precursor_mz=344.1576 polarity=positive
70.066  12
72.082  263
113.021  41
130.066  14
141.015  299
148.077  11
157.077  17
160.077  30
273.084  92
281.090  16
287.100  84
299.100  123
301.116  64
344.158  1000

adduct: [M+H]+
formula: C19H19F2N3O
fragments: 299.100 C17H13F2N2O+, 287.100 C16H13F2N2O+, 273.084 C15H11F2N2O+, 141.015 C7H3F2O+, 72.082 C4H10N+
groups: amide; tertiary amine; benzene ring; indole; aryl fluoride
smiles: CN(C)CCn1ccc2cc(NC(=O)c3c(F)cccc3F)ccc21
instrument: Bruker timsTOF Pro 2
collision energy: 20/40/60 eV combined
ccs: 180.7
